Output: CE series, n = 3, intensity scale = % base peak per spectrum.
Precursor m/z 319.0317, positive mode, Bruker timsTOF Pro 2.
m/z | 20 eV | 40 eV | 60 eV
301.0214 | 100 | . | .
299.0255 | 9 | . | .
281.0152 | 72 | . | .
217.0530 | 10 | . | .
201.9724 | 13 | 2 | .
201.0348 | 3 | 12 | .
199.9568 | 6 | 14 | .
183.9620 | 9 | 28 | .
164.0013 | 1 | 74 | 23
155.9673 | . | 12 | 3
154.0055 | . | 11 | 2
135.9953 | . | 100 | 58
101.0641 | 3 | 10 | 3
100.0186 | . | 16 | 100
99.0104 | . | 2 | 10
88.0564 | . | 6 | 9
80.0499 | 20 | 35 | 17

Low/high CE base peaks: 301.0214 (C12H11ClFN2O2S+) / 100.0186 (C7H2N+).
Name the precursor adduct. [M+H]+
Major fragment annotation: 301.0214 C12H11ClFN2O2S+; 201.9724 C7H5ClNO2S+; 199.9568 C7H3ClNO2S+; 183.9620 C7H3ClNOS+; 155.9673 C6H3ClNS+; 135.9953 C7H3ClN+; 100.0186 C7H2N+; 80.0499 C5H6N+
Elemental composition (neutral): C12H12ClFN2O3S
Elucidated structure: N#Cc1c(Cl)cccc1S(=O)(=O)N1CC(F)CC1CO
